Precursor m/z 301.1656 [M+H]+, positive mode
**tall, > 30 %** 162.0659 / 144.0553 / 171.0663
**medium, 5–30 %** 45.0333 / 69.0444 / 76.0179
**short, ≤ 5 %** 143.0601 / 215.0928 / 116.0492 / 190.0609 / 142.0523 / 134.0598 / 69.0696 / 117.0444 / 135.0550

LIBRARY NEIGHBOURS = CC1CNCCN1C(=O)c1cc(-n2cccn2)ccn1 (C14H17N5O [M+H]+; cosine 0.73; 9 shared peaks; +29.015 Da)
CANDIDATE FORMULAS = C16H20N4O2 (-1.0 ppm), C13H24ClF3N2 (+1.0 ppm), C9H20N10S (-3.3 ppm), C11H20F4N4O (+3.3 ppm), C9H17FN10O (+4.1 ppm); 15 CHNOPSFCl formulas within 5 ppm
FORMULA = C16H20N4O2
PRECURSOR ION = C16H21N4O2+
FRAGMENTS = 171.0663 C9H7N4+; 144.0553 C8H6N3+; 45.0333 C2H5O+
SMILES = CCC1(C)COCCN1C(=O)c1cc(-n2cccn2)ccn1
INSTRUMENT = Orbitrap ID-X
COLLISION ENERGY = NCE 60%
